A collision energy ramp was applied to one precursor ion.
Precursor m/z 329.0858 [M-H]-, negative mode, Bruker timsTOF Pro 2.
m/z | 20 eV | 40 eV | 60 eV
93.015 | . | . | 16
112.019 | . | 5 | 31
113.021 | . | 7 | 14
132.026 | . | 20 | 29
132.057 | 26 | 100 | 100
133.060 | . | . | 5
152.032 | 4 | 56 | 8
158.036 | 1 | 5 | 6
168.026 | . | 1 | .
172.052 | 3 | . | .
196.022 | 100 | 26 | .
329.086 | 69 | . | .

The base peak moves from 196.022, C9H4F2NO2-, at the lowest energy to 132.057, C7H6N3-, at the highest.
fragments: 196.022 C9H4F2NO2-, 152.032 C8H4F2N-, 132.057 C7H6N3-, 132.026 C8H3FN-
formula: C16H12F2N4O2
smiles: O=C(CNC(=O)c1cc(F)cc(F)c1)Nc1nc2ccccc2[nH]1
